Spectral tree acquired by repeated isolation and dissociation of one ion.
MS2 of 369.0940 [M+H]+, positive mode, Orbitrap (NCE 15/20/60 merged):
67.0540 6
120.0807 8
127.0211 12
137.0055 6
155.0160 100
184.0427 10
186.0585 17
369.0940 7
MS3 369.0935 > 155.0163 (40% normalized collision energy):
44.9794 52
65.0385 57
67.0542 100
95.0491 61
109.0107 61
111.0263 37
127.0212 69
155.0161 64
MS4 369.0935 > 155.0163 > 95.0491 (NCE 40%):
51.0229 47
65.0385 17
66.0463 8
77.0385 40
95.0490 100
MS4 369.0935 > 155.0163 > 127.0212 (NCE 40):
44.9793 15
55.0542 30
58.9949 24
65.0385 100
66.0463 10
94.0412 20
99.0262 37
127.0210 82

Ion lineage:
C16H21N2O4S2+ -(C9H14N2O2S)-> C7H7O2S+ -(COS)-> C6H7O+
C16H21N2O4S2+ -(C9H14N2O2S)-> C7H7O2S+ -(CO)-> C6H7OS+
- What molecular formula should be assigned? C16H20N2O4S2
- Suggested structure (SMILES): Cc1sc(C(=O)O)cc1CN(C)C(C)c1ccc(S(N)(=O)=O)cc1
